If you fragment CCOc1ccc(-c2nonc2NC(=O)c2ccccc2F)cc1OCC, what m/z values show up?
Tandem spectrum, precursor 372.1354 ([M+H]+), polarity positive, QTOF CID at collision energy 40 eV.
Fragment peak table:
STRONG	123.024 [C7H4FO+]	135.032	137.024	285.067
MEDIUM	109.029	193.086	269.072	313.099
CCS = 187.8
